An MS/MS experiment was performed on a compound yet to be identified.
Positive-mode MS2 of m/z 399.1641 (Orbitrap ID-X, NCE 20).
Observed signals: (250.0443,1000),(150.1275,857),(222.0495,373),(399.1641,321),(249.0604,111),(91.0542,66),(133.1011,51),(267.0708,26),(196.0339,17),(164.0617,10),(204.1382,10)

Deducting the [M+H]+ adduct from the precursor gives 399.1641 - 1.0073 = 398.1568 Da.
At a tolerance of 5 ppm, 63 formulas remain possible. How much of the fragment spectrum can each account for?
C18H21F3N4O3 +0.6 ppm, 100%
C24H22N4S +0.8 ppm, 100%
C16H18N10O3 +1.2 ppm, 100%
C13H19FN10O4 -1.6 ppm, 100%
C21H23FN4OS -2.1 ppm, 100%
Coverage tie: C21H23FN4OS and C24H22N4S. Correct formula C21H23FN4OS, mass error -2.1 ppm, RDBE 12.
Assigned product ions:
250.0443 C11H9FN3OS+, loss of C10H15N
249.0604 C11H10FN4S+, loss of C10H14O
222.0495 C10H9FN3S+, loss of C11H15NO
150.1275 C10H16N+, loss of C11H8FN3OS
91.0542 C7H7+, loss of C14H17FN4OS; benzyl/tropylium
Confirmed: CC(CCc1ccccc1)NC(=O)C(C)Sc1n[nH]c(-c2ccccc2F)n1 (C21H23FN4OS).
